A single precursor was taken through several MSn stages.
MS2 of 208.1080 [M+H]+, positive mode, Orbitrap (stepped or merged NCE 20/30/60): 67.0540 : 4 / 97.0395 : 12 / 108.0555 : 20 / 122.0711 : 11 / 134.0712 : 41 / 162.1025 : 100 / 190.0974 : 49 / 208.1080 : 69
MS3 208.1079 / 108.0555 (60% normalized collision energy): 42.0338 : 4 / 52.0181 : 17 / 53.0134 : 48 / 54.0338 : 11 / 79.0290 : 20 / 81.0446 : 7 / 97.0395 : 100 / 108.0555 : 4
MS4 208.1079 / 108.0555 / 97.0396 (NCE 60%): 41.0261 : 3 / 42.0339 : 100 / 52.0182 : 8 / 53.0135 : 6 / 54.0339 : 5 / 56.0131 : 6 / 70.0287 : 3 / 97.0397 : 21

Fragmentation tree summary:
C10H14N3O2+, minus C5H8O2 gives C5H6N3+
Formula: C10H13N3O2
Smiles: O=C(O)C1CCCN(c2ncccn2)C1
